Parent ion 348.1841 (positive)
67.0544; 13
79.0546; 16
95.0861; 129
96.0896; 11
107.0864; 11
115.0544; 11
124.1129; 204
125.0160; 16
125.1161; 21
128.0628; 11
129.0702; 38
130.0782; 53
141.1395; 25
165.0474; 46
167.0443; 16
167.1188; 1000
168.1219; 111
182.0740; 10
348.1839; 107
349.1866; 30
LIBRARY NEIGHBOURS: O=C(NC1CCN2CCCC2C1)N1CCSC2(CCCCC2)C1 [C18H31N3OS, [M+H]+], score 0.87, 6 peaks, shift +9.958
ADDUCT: [M+H]+
FORMULA: C19H26ClN3O
RDBE: 8
SMILES: O=C(NC1CC(c2ccccc2Cl)C1)NC1CCC2CNCC2C1
INSTRUMENT: Bruker timsTOF Pro 2
COLLISION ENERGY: stepped 20/40/60 eV
CCS: 192.7
